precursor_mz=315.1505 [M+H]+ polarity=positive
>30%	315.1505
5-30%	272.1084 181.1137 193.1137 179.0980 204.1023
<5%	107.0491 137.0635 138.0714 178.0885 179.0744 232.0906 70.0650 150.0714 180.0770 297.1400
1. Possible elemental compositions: C10H21ClF2N6O (-0.4 ppm), C12H27ClN2O3S (+0.4 ppm), C18H19FN2O2 (+0.5 ppm), C11H27N2O4PS (+1.0 ppm), C8H17F3N8O2 (+1.8 ppm); 20 CHNOPSFCl formulas within 5 ppm
2. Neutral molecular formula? C18H19FN2O2
3. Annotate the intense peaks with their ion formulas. 272.1084 C16H15FNO2+, 193.1137 C11H14FN2+, 181.1137 C10H14FN2+
4. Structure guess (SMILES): c1cccc(F)c1N1CCN(C(=O)COc2ccccc2)CC1
5. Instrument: Orbitrap ID-X
6. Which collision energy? NCE 20%
